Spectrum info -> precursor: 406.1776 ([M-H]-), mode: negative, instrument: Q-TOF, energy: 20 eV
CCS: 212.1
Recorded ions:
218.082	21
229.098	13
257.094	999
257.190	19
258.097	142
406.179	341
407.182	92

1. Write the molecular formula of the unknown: C23H25N3O4
2. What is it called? N-[3-(cyclopropylcarbamoyl)phenyl]-1-(2-methoxy-5-methylphenyl)-5-oxopyrrolidine-3-carboxamide
3. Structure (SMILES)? COc1ccc(C)cc1N1CC(C(=O)Nc2cccc(C(=O)NC3CC3)c2)CC1=O
